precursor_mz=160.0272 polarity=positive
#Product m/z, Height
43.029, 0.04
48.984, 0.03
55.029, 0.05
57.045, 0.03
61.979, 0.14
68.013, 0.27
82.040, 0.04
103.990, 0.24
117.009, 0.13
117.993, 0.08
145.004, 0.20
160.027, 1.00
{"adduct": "[M+H]+", "neutral_mass": "159.0199", "formula": "C5H6ClN3O", "smiles": "COc1cc(Cl)nnc1N", "instrument": "Orbitrap ID-X, MSn scans merged into one pseudo-MS2", "collision_energy": "merged NCE 20/40/45/60"}
